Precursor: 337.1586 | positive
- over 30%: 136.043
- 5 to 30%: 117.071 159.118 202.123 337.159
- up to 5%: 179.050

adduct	[M+H]+
candidate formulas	C17H24N2O3S (+1.7 ppm), C10H18F6N6 (+4.8 ppm), C18H25O4P (+6.8 ppm); 50 CHNOPSFCl formulas within 10 ppm
formula	C17H24N2O3S
precursor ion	C17H25N2O3S+
smiles	CC1(CNC(=O)N2CCS(=O)(=O)CC2)CCCc2ccccc21
instrument	Bruker timsTOF Pro 2
collision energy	20 eV
ccs	177.6
